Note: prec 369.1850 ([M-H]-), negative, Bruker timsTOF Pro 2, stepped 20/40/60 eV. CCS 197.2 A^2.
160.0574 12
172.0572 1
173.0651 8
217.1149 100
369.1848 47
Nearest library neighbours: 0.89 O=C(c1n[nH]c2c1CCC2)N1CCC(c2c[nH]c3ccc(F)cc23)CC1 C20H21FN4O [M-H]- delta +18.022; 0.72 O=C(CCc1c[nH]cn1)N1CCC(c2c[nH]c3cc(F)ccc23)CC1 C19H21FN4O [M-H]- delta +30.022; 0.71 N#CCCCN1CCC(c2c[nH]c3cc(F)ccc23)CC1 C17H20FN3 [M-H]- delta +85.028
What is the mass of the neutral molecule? 370.1917
Possible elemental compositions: C19H23FN6O (+1.5 ppm), C11H24F6N6O (+1.9 ppm), C18H33ClF2OS (+3.8 ppm), C22H22N6 (+4.5 ppm), C17H33Cl2FN2O (-8.4 ppm); 59 CHNOPSFCl formulas within 10 ppm
What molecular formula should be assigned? C19H23FN6O
Title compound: N-[(1-ethyl-1H-1,2,4-triazol-5-yl)methyl]-4-(5-fluoro-1H-indol-3-yl)piperidine-1-carboxamide
Structure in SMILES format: CCn1ncnc1CNC(=O)N1CCC(c2c[nH]c3ccc(F)cc23)CC1
